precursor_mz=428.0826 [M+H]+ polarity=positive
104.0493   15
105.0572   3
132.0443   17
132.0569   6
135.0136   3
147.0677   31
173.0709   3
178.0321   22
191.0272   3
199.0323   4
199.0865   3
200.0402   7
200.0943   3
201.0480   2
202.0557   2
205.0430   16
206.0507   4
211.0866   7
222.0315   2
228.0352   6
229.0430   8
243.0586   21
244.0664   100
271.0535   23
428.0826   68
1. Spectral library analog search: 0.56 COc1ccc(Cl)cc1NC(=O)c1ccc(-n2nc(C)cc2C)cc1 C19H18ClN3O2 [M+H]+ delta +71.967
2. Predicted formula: C21H18ClN3O3S
3. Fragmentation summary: 271.0535 C14H11N2O2S+; 243.0586 C13H11N2OS+; 229.0430 C12H9N2OS+; 200.0402 C11H8N2S+; 199.0323 C11H7N2S+; 132.0443 C8H6NO+; 104.0493 C7H6N+
4. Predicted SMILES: c1(-c2ccc(OC)cc2)cn2c(CC(=O)Nc3ccc(OC)c(Cl)c3)csc2n1
5. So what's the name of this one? N-(3-chloro-4-methoxyphenyl)-2-[6-(4-methoxyphenyl)imidazo[2,1-b][1,3]thiazol-3-yl]acetamide
6. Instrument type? Orbitrap ID-X, MSn scans merged into one pseudo-MS2
7. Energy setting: NCE 20/40/60 merged
